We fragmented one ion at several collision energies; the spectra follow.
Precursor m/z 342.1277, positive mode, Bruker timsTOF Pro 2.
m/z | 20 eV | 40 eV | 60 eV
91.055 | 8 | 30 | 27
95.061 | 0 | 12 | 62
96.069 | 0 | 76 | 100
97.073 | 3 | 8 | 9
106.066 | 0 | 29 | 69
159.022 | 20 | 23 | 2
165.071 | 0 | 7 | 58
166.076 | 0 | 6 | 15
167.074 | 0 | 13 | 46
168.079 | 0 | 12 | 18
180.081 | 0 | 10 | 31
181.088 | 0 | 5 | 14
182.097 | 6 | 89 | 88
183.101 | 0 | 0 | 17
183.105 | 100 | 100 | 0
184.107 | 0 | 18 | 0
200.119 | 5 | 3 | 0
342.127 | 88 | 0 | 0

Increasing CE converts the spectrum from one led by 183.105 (C13H13N+) to one led by 96.069 (C5H8N2+).
Fragmented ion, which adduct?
[M+H]+
Interpreted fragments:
183.105 C13H13N+, 182.097 C13H12N+, 180.081 C13H10N+, 165.071 C13H9+, 159.022 C5H7N2O2S+, 106.066 C7H8N+, 96.069 C5H8N2+, 95.061 C5H7N2+
Write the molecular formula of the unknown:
C18H19N3O2S
Structure, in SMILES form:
Cc1n[nH]c(C)c1S(=O)(=O)Nc1ccccc1Cc1ccccc1
